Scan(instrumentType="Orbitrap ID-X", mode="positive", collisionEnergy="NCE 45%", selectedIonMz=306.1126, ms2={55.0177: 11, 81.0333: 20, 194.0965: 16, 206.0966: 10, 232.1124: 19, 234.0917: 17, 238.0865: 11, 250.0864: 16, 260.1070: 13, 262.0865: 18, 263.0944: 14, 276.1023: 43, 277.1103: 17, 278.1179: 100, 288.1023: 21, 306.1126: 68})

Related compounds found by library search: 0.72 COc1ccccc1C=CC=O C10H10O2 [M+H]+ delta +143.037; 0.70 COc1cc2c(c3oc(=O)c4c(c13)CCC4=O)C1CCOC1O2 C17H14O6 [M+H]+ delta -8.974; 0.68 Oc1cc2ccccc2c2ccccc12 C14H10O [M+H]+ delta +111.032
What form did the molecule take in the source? [M+H]+
Proposed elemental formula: C19H15NO3
Which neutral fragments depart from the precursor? H2O (water) to 288.1023, CO (carbon monoxide) to 278.1179, CH2O (formaldehyde) to 276.1023
What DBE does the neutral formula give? 13
Functional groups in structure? carboxylic acid, benzene ring, pyridine, furan
Which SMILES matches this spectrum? O=C(O)c1c2c(nc3ccccc13)C(=Cc1ccco1)CCC2
